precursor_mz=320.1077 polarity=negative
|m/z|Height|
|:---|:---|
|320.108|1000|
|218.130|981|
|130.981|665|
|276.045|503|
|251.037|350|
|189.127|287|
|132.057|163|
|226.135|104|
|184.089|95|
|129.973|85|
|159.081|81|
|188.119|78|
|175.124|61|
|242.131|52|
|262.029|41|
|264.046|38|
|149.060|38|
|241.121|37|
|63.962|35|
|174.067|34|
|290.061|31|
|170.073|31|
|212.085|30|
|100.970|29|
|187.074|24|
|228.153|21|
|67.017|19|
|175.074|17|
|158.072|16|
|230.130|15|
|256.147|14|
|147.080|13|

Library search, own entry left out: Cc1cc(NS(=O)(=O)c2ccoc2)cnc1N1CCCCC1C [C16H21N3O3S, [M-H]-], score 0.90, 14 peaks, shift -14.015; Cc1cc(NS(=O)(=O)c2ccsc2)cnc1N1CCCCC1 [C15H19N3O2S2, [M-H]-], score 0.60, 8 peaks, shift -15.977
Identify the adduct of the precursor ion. [M-H]-
From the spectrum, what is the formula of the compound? C15H19N3O3S
Fragment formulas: 276.045 C12H10N3O3S-; 251.037 C10H9N3O3S-; 188.119 C11H14N3-; 132.057 C7H6N3-; 130.981 C4H3O3S-
Which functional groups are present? sulfonamide; pyridine; piperidine; furan
Please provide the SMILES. Cc1cc(NS(=O)(=O)c2ccoc2)cnc1N1CCCCC1
Which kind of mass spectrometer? Bruker timsTOF Pro 2
CE: 40 eV
CCS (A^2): 189.9
